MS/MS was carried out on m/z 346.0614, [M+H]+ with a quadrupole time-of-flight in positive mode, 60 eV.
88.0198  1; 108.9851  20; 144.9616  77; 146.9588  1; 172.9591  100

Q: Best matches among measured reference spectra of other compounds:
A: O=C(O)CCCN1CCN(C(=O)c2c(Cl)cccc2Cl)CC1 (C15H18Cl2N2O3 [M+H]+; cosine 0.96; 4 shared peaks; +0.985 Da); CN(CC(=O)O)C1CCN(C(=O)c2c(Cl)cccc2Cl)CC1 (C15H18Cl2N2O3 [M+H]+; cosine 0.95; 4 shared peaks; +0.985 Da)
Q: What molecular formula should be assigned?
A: C15H17Cl2NO4
Q: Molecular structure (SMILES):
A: c1cc(Cl)c(Cl)c(C(=O)N(CCC(=O)O)C2CCOCC2)c1
